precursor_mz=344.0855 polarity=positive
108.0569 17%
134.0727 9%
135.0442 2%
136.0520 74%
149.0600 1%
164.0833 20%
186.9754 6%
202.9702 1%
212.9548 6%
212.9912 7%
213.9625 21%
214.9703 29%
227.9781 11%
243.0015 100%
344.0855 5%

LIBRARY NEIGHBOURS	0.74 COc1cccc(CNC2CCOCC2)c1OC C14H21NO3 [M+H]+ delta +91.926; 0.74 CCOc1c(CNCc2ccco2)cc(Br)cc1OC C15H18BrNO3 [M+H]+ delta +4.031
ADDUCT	[M+H]+
NEUTRAL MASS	343.0783
FORMULA	C15H22BrNO3
FRAGMENTS	243.0015 C10H12BrO2+, 227.9781 C9H9BrO2+, 214.9703 C8H8BrO2+, 213.9625 C8H7BrO2+, 212.9912 C9H10BrO+, 212.9548 C8H6BrO2+, 164.0833 C10H12O2+, 134.0727 C9H10O+
RDBE	5
GROUPS	methoxy; secondary amine; benzene ring; aryl bromide
SMILES	CCOc1c(CNCC2CCCO2)cc(Br)cc1OC
INSTRUMENT	Orbitrap ID-X
COLLISION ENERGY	NCE 30%
